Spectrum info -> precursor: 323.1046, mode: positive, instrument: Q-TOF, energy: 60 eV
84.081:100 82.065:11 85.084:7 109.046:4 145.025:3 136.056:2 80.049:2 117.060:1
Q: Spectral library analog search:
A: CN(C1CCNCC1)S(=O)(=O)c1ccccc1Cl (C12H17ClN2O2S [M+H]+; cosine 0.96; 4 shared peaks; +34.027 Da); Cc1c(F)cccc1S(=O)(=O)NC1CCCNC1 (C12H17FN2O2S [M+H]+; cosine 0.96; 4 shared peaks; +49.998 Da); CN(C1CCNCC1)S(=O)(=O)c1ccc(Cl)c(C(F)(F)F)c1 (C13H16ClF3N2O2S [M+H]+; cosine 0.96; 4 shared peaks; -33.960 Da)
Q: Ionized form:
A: [M+H]+
Q: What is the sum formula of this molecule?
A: C13H17F3N2O2S
Q: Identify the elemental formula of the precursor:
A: C13H18F3N2O2S+
Q: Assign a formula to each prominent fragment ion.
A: 84.081 C5H10N+, 82.065 C5H8N+
Q: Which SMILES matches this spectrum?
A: CN(C1CCNCC1)S(=O)(=O)c1ccccc1C(F)(F)F
Q: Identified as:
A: N-methyl-N-(piperidin-4-yl)-2-(trifluoromethyl)benzene-1-sulfonamide
